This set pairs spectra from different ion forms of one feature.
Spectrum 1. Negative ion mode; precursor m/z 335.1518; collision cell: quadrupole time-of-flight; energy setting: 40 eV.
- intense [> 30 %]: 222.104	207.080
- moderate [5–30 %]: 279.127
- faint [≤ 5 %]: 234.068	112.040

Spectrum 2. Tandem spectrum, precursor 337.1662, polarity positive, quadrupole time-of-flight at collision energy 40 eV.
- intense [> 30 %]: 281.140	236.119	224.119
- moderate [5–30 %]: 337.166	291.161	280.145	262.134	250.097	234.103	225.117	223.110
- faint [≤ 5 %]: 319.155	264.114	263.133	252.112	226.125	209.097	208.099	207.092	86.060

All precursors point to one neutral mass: 336.1591 from 335.1518 as [M-H]-; 336.1589 from 337.1662 as [M+H]+.
formula	C19H20N4O2
fragments	from the [M-H]- precursor, 279.127 C16H15N4O-, 222.104 C14H12N3-
smiles	CCC(=O)NCC(=O)Nc1ccc(-c2nc3ccccc3n2C)cc1
